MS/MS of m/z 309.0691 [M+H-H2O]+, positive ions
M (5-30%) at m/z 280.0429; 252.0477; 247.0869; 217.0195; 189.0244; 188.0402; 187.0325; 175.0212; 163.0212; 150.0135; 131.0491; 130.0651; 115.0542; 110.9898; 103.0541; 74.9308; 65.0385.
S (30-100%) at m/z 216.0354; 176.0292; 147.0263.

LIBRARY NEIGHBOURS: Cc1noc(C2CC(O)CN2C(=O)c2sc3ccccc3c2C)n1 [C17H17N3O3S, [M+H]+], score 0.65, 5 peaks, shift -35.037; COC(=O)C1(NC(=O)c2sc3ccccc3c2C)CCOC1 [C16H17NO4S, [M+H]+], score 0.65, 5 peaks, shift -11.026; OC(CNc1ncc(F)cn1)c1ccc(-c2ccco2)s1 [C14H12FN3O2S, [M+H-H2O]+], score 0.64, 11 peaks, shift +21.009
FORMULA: C17H14N2O3S
GROUPS: alcohol, benzene ring, furan, thiophene
SMILES: OC(CNc1nc2ccccc2o1)c1ccc(-c2ccco2)s1
INSTRUMENT: Orbitrap ID-X
COLLISION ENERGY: NCE 60
